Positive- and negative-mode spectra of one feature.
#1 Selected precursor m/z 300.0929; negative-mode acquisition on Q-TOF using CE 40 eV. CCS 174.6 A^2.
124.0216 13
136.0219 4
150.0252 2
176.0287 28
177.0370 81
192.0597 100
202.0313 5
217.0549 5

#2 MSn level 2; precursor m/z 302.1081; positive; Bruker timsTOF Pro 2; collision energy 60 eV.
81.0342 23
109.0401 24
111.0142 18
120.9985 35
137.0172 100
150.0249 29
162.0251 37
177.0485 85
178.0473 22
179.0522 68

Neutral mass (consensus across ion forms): 301.1002 from 300.0929 as [M-H]-, 301.1008 from 302.1081 as [M+H]+
FORMULA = C14H15N5OS
FRAGMENTS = from the [M+H]+ precursor, 177.0485 C9H9N2S+; 162.0251 C8H6N2S+; 150.0249 C7H6N2S+; 109.0401 C5H5N2O+
SMILES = CCc1cc2c(NCc3ccc(=O)[nH]n3)nc(C)nc2s1
